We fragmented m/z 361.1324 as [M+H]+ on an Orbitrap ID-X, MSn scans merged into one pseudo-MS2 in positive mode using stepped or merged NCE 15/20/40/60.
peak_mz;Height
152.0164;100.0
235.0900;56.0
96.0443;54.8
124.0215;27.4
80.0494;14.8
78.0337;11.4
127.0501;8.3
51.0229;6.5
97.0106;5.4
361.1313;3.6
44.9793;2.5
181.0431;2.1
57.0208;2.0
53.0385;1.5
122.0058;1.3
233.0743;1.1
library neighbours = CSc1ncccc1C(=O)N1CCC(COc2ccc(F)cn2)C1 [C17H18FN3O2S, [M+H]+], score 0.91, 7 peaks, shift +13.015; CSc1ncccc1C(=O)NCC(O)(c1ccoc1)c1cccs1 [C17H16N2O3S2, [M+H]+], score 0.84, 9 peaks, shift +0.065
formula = C17H20N4O3S
fragments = 235.0900 C12H15N2OS+; 152.0164 C7H6NOS+; 96.0443 C5H6NO+
smiles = COc1cnc(OC2CCN(C(=O)c3cccnc3SC)CC2)nc1
